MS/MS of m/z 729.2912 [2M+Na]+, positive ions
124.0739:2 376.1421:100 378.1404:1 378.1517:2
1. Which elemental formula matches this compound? C17H24ClN3O3
2. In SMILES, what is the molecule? COC1CCN(C(=O)NCC2CN(c3ccc(Cl)cc3)CCO2)C1
3. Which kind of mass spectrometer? Bruker timsTOF Pro 2
4. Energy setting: stepped 20/40/60 eV
5. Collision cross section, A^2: 273.2
